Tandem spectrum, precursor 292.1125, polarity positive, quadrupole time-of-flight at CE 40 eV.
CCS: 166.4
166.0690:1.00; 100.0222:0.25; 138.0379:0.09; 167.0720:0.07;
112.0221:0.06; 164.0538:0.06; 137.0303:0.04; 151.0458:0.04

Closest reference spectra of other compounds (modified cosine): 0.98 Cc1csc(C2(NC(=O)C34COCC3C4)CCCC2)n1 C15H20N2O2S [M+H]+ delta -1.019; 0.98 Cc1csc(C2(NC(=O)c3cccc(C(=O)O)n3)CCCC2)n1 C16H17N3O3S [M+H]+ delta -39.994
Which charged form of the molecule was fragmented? [M+H]+
Elemental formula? C14H17N3O2S
Top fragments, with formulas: 166.0690 C9H12NS+; 164.0538 C9H10NS+; 138.0379 C7H8NS+; 112.0221 C5H6NS+; 100.0222 C4H6NS+
What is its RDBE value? 8
Deduced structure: Cc1cc(C(=O)NC2(c3nc(C)cs3)CCCC2)on1
